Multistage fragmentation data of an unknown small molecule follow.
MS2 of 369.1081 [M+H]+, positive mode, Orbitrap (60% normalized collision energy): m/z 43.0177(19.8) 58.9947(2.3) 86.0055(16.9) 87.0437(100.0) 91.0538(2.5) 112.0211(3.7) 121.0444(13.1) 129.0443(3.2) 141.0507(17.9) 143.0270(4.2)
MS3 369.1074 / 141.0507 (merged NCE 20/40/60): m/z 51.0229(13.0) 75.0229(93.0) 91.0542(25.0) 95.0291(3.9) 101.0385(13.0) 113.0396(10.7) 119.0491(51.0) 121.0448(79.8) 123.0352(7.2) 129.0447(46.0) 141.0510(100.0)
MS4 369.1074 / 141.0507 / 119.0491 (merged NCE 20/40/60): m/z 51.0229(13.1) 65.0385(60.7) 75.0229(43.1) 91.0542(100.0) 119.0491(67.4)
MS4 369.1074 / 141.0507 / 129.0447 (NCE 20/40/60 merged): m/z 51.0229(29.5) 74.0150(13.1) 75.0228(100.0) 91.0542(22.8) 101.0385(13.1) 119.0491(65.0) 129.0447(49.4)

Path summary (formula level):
C17H19F2N2O3S+, minus C9H12N2O3S gives C8H7F2+
{"formula": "C17H18F2N2O3S", "smiles": "CC(c1cc(F)ccc1F)N(C)C(=O)c1cnc(C2(C)OCCO2)s1"}
